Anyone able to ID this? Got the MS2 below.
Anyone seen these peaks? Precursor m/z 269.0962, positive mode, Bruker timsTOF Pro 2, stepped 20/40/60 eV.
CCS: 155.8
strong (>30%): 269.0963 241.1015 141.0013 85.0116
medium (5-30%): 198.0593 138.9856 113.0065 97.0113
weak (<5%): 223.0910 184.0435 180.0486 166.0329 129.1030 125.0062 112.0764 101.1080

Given [M+H]+, one obtains M = 269.0962 - 1.0073 = 268.0889 Da.
Q: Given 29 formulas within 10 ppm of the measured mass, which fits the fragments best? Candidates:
C10H10F2N6O +1.9 ppm, 34%
C12H16N2O3S +2.8 ppm, 87%
C7H17ClN6OS +6.0 ppm, 77%
C9H14F2N2O5 +6.9 ppm, 30%
Result: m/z 223.0910 explained (C11H15N2OS+, C12H16N2O3S); not explained (C7H17ClN6OS).
The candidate C12H16N2O3S wins on explained fragment intensity; error +2.8 ppm, RDBE 6.
Key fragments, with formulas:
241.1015 C11H17N2O2S+, loss of carbon monoxide (CO)
198.0593 C9H12NO2S+, loss of C3H5NO
141.0013 C6H5O2S+, loss of C6H12N2O
138.9856 C6H3O2S+, loss of C6H14N2O
85.0116 C4H5S+, loss of C8H12N2O3
Fragment-to-structure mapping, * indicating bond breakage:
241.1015 *NCCN(Cc1ccsc1C(=O)O)C(*)(C)C
198.0593 *N(Cc1ccsc1C(=O)O)C(*)(C)C
141.0013 *Cc1ccsc1C(=O)O
138.9856 *Cc1ccsc1C(=O)O
So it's CC1(C)C(=O)NCCN1Cc1ccsc1C(=O)O, which fits C12H16N2O3S.
